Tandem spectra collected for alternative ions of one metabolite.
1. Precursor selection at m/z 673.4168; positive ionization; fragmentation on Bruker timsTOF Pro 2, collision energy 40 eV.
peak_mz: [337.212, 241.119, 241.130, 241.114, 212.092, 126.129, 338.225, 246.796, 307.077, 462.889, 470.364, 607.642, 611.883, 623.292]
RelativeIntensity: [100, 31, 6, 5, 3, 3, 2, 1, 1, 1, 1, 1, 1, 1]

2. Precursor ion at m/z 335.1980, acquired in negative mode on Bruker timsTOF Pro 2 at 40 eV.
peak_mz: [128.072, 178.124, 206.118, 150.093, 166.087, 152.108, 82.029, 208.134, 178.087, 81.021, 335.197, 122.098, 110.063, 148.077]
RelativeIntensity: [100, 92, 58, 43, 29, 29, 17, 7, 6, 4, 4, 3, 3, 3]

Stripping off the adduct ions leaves 336.2048 from 673.4168 as [2M+H]+; 336.2053 from 335.1980 as [M-H]-.
1. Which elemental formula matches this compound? C18H28N2O4
2. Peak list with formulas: from the [2M+H]+ precursor, 337.212 C18H29N2O4+; 241.119 C11H17N2O4+; 212.092 C10H14NO4+
3. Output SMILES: O=C(O)C1CCCCN1C(=O)C1CC(=O)N(C2CCCCCC2)C1
